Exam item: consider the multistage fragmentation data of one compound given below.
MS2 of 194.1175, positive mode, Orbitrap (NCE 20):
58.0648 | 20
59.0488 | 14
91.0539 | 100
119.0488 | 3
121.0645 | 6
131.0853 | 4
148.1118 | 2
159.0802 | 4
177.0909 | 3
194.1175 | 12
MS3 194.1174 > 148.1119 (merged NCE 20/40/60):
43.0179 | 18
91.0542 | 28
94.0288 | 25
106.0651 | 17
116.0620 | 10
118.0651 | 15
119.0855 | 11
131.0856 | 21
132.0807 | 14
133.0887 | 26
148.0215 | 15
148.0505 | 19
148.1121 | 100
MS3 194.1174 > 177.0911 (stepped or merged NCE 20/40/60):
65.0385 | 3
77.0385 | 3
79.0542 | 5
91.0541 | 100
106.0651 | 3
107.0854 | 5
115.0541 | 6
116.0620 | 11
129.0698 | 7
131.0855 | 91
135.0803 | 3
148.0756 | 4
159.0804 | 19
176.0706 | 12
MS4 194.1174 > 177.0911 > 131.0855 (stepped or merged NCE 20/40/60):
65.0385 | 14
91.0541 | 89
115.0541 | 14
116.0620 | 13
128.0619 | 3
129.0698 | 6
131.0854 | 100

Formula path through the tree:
C11H16NO2+ -(CH2O2)-> C10H14N+
C11H16NO2+ -(H3N)-> C11H13O2+ -(CH2O2)-> C10H11+
Adduct: [M+H]+
Formula: C11H15NO2
Name: 3-amino-2,2-dimethyl-3-phenylpropanoic acid
Smiles: CC(C)(C(=O)O)C(N)c1ccccc1
